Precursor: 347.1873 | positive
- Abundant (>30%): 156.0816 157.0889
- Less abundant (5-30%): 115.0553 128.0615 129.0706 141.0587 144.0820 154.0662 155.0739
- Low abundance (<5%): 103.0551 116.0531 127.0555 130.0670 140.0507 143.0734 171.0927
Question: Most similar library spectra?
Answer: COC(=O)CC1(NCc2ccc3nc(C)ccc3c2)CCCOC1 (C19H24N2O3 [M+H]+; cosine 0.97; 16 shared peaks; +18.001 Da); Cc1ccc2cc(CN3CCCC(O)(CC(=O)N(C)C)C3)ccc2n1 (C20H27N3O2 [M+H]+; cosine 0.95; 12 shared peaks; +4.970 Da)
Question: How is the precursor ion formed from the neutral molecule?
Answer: [M+H]+
Question: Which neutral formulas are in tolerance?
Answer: C21H22N4O (+1.9 ppm), C20H26O5 (+5.8 ppm), C12H25F3N4O4 (-8.0 ppm); 45 CHNOPSFCl formulas within 10 ppm
Question: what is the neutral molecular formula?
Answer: C21H22N4O
Question: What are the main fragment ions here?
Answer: 157.0889 C11H11N+; 156.0816 C11H10N+; 141.0587 C10H7N+
Question: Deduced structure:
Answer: Cc1ccc2cc(CNC3CCN(C(=O)c4cccnc4)C3)ccc2n1
Question: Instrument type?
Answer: Bruker timsTOF Pro 2
Question: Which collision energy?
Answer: 60 eV
Question: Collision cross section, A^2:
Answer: 175.8
